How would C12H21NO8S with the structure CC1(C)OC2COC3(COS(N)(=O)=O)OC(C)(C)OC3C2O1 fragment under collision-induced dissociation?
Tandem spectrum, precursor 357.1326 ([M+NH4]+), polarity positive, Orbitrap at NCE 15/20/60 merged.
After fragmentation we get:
{264.0532 (100.0) = C9H14NO6S+, 184.0967 (40.9), 59.0489 (28.9) = C3H7O+, 282.0643 (21.3) = C9H16NO7S+, 224.0221 (16.9) = C6H10NO6S+, 185.0807 (15.4) = C9H13O4+, 127.0388 (12.5) = C6H7O3+, 81.0331 (9.8) = C5H5O+, 43.0177 (9.5) = C2H3O+, 322.0957 (8.4) = C12H20NO7S+, 167.0701 (7.7) = C9H11O3+, 55.0176 (6.9) = C3H3O+}
